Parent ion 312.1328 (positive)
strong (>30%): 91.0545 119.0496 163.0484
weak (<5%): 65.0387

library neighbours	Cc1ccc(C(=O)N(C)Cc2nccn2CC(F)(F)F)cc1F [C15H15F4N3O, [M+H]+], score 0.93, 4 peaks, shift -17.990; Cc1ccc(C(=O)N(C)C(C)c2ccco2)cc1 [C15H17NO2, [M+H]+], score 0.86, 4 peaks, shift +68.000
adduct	[M+H]+
neutral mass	311.1245
formula	C15H16F3N3O
groups	amide; benzene ring; imidazole; trifluoromethyl
smiles	Cc1cccc(C(=O)N(C)Cc2nccn2CC(F)(F)F)c1
instrument	Bruker timsTOF Pro 2
collision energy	40 eV
ccs	169.2
